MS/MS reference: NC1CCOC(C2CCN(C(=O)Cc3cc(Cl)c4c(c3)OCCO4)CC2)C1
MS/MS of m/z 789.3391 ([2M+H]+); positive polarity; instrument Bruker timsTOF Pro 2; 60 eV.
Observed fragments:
74.0608 3 C3H8NO+
96.0796 2 C6H10N+
168.1385 28 C10H18NO+
183.0211 5 C9H8ClO2+
185.1652 25 C10H21N2O+
324.0999 38 C16H19ClNO4+
348.1371 8 C19H23ClNO3+
378.1472 35 C20H25ClNO4+
395.1737 100 C20H28ClN2O4+
CCS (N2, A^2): 268.1
